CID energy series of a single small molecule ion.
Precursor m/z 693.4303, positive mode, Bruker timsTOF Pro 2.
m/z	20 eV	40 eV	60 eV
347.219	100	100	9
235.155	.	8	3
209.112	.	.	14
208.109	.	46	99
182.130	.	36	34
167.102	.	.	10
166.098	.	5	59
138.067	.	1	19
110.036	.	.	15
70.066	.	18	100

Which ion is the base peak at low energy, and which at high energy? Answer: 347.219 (C17H27N6O2+) and 70.066 (C4H8N+), respectively.
1. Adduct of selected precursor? [2M+H]+
2. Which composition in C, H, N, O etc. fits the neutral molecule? C17H26N6O2
3. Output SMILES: C1CCC(c2noc(C(C)C)n2)N1C(=O)Nc1cnn(CC(C)C)c1
